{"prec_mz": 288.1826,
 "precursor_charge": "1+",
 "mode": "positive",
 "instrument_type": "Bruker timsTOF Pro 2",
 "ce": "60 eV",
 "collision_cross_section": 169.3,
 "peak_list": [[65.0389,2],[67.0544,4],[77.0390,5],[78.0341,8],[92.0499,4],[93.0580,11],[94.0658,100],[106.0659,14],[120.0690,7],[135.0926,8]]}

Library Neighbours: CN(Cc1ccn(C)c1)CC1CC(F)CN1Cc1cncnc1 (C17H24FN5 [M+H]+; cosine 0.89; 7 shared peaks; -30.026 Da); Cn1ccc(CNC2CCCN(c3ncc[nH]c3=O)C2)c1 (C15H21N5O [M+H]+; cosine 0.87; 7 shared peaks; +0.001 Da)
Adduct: [M+H]+
Formula: C15H21N5O
Smiles: C(NC(=O)NCc1cccc(N(C)C)n1)c1ccn(C)c1
